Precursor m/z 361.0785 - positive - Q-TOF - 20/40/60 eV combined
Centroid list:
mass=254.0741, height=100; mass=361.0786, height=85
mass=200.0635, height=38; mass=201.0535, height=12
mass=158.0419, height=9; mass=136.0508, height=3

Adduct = [M+H]+
Formula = C13H14F2N4O4S
Name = 5-{3-[4-(2,2-difluoroethoxy)pyridin-2-yl]-1,2,4-oxadiazol-5-yl}-2-methyl-1lambda6,2-thiazolidine-1,1-dione
Smiles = O(CC(F)F)c1ccnc(-c2noc(C3CCN(C)S3(=O)=O)n2)c1
